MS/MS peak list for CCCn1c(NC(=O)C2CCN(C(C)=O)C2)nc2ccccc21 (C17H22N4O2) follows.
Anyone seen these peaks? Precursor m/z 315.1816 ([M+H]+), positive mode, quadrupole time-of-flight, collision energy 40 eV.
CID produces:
98.061 (23), 134.072 (39), 146.072 (9), 160.051 (15), 176.119 (100), 188.119 (27), 202.098 (20), 214.098 (3), 244.145 (2), 255.161 (4), 256.146 (5)
CCS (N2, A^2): 171.9
